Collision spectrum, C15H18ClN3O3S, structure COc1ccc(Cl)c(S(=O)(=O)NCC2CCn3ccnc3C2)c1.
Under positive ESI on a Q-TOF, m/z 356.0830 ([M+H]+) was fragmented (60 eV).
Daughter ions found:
over 30% | 121.076 [C7H9N2+]
5 to 30% | 119.061 [C7H7N2+]	107.061 [C6H7N2+]
up to 5% | 106.053 [C6H6N2+]	83.061 [C4H7N2+]	133.076 [C8H9N2+]	81.045 [C4H5N2+]	150.103 [C8H12N3+]	135.092 [C8H11N2+]	95.061 [C5H7N2+]
